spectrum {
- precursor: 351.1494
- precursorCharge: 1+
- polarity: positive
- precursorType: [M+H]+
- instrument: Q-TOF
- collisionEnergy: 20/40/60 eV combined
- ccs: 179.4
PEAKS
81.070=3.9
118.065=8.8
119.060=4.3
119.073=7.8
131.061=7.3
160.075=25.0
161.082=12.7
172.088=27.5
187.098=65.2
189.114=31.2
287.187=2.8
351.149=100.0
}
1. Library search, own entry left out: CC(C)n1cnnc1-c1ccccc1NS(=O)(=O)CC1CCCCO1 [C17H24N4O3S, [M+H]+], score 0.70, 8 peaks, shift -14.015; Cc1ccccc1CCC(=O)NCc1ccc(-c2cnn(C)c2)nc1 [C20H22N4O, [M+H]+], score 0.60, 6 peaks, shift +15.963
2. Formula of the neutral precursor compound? C16H22N4O3S
3. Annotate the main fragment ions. 189.114 C10H13N4+, 187.098 C10H11N4+, 172.088 C10H10N3+
4. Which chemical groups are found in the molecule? aniline nitrogen, sulfonamide, benzene ring
5. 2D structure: CCn1cnnc1-c1ccccc1NS(=O)(=O)CC1CCCCO1
